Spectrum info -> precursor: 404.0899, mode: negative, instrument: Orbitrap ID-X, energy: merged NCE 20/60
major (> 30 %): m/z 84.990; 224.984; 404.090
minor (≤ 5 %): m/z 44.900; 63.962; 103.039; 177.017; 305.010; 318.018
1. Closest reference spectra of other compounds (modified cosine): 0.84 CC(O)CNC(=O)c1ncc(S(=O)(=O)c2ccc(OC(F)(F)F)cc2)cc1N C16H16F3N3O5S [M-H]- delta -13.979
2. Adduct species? [M-H]-
3. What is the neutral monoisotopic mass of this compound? 405.0970
4. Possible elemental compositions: C16H18F3N3O4S (+0.4 ppm), C16H17Cl2N9 (-3.0 ppm), C12H20N7O5PS (-3.1 ppm); 96 CHNOPSFCl formulas within 5 ppm
5. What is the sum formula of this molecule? C16H18F3N3O4S
6. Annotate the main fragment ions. 224.984 C7H4F3O3S-; 84.990 CF3O-; 63.962 O2S-
7. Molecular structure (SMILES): O=S(=O)(Nc1cnn(CC2CCCCO2)c1)c1ccc(OC(F)(F)F)cc1
